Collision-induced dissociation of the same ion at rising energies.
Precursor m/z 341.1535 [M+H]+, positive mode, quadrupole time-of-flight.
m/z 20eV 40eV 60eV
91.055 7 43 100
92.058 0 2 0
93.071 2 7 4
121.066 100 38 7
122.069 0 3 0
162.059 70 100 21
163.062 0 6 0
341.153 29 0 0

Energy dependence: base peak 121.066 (C8H9O+) at low CE -> 91.055 (C7H7+) at high CE.
Main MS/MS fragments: 162.059 C6H12NO2S+; 121.066 C8H9O+; 91.055 C7H7+. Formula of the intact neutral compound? C16H24N2O4S. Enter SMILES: COc1ccccc1CN(C)C(=O)CN(C)C1CCS(=O)(=O)C1.
